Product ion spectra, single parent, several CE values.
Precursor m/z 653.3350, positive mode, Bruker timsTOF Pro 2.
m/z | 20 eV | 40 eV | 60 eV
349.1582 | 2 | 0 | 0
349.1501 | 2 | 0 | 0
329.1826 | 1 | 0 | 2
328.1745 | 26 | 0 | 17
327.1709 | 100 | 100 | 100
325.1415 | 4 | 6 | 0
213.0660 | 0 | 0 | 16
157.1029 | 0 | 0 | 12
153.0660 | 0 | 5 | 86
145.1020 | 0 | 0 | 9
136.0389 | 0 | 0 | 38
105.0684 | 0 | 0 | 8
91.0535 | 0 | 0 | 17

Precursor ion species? [2M+H]+
Elemental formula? C19H22N2O3
In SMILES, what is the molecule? Cn1ccc(C(=O)NCC2(c3ccccc3)CCOCC2)cc1=O
